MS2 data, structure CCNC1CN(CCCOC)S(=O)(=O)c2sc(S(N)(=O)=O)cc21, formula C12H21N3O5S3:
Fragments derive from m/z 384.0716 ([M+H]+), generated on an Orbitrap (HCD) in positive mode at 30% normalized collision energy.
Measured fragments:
46.065 <100> C2H8N+ / 71.049 <10> C4H7O+ / 136.022 <12> C7H6NS+ / 137.029 <17> C7H7NS+ / 151.045 <3> C8H9NS+ / 152.053 <2> C8H10NS+ / 162.037 <4> / 163.045 <49> / 164.053 <4> / 194.063 <3> / 195.071 <45> / 210.058 <17> / 214.994 <16> C7H7N2O2S2+ / 217.010 <98> C7H9N2O2S2+ / 243.025 <4> C9H11N2O2S2+ / 258.025 <23> C10H12NO3S2+ / 275.051 <7> C10H15N2O3S2+ / 278.956 <49> C7H7N2O4S3+ / 280.972 <52> C7H9N2O4S3+ / 306.987 <17> C9H11N2O4S3+
